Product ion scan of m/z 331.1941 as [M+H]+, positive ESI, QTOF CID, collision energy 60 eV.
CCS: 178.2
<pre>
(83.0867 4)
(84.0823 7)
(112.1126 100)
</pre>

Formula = C18H23FN4O
Diagnostic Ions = 84.0823 = tetrahydropyridinium (piperidine type)
Smiles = Cc1cc(NC(=O)CN2CCCCC2C)n(-c2ccc(F)cc2)n1
Name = N-[1-(4-fluorophenyl)-3-methyl-1H-pyrazol-5-yl]-2-(2-methylpiperidin-1-yl)acetamide
